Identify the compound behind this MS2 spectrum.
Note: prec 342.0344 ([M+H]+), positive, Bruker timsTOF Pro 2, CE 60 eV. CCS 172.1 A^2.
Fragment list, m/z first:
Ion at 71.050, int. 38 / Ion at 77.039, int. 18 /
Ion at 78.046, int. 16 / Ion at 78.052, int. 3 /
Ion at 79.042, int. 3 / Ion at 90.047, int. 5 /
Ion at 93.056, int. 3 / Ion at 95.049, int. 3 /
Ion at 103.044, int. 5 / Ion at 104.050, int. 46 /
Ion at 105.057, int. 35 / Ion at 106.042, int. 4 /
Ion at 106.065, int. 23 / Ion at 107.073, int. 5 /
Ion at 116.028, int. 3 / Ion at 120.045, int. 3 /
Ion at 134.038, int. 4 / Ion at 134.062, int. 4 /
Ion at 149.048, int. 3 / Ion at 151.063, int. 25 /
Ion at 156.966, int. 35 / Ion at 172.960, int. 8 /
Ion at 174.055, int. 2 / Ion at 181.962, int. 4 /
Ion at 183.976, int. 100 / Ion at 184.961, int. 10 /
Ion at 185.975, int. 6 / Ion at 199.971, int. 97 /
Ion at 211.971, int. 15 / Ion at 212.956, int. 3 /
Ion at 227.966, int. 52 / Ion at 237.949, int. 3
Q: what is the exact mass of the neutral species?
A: 341.0263
Q: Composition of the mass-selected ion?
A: C14H17BrNO4+
Q: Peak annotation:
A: 227.966 C8H7BrNO2+; 199.971 C7H7BrNO+; 183.976 C7H7BrN+
Q: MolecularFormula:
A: C14H16BrNO4
Q: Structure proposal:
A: c1c(C)c(NC(=O)CC2CCCO2)cc(C(=O)O)c1Br
